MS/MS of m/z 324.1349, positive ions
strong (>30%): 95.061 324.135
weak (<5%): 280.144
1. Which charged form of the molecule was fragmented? [M+H]+
2. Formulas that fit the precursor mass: C18H17N3O3 (+2.0 ppm), C11H14FN9O2 (+6.7 ppm), C15H21N3O3S (-8.5 ppm), C16H16F3N3O (+9.5 ppm); 42 CHNOPSFCl formulas within 10 ppm
3. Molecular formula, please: C18H17N3O3
4. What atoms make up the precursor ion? C18H18N3O3+
5. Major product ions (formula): 280.144 C17H18N3O+; 95.061 C5H7N2+
6. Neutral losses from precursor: CO2 (carbon dioxide) to 280.144
7. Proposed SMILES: Cn1cncc1COC(=O)c1nc(-c2ccccc2)oc1C1CC1
8. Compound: (1-methyl-1H-imidazol-5-yl)methyl 5-cyclopropyl-2-phenyl-1,3-oxazole-4-carboxylate
9. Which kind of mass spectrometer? Bruker timsTOF Pro 2
10. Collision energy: 20 eV
11. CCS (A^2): 188.1
